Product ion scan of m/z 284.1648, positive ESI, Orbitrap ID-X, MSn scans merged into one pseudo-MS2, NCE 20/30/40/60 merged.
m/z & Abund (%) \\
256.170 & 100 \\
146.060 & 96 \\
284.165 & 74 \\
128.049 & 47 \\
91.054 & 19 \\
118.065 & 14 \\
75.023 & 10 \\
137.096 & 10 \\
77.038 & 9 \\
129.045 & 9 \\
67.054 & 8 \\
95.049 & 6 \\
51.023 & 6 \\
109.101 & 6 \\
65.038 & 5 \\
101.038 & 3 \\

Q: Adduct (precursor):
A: [M+H-H2O]+
Q: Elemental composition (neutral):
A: C18H23NO3
Q: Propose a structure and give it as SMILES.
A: CC1(C(=O)O)CCC(C(=O)N2CCc3ccccc32)C1(C)C
